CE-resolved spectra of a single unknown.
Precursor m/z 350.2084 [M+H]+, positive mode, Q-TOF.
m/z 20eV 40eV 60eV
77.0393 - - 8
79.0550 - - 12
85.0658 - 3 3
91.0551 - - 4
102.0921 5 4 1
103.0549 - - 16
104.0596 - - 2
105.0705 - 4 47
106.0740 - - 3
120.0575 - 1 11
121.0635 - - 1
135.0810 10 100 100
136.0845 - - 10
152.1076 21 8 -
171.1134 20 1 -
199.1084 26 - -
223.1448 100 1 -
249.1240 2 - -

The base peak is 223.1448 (C12H19N2O2+) when the collision energy is low and 135.0810 (C9H11O+) when it is high.
Q: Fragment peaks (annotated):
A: 223.1448 C12H19N2O2+; 199.1084 C9H15N2O3+; 171.1134 C8H15N2O2+; 152.1076 C9H14NO+; 135.0810 C9H11O+; 105.0705 C8H9+; 103.0549 C8H7+; 79.0550 C6H7+
Q: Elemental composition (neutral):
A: C18H27N3O4
Q: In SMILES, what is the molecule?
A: COc1ccc(CCNC(=O)C(C)NC(=O)NCC2CCCO2)cc1
